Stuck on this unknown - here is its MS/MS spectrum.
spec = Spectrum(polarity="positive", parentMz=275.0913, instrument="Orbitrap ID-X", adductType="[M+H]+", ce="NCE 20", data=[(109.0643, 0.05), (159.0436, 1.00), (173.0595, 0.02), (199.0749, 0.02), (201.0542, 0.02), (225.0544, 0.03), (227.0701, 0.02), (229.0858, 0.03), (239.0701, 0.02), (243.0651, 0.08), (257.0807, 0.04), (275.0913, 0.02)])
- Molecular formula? C15H14O5
- Report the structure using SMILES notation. COC1=CC(=O)OC(C=Cc2ccc3c(c2)OCO3)C1
- Identify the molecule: Methysticin
- Genus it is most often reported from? Piper
